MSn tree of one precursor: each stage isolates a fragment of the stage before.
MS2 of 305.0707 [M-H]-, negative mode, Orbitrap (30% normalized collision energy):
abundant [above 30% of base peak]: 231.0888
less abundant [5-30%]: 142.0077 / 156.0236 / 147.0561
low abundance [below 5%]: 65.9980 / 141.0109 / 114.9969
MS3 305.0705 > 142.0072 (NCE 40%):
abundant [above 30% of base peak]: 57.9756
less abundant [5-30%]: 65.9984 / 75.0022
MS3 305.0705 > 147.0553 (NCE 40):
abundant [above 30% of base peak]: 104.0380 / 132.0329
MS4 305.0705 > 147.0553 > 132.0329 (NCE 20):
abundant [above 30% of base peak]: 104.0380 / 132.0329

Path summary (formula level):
C13H13N4O3S- -(C9H9NO2)-> C4H4N3OS-
- Formula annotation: C13H14N4O3S
- Proposed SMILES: COc1cccc(NC(=O)CSc2nc(=O)cc(N)[nH]2)c1
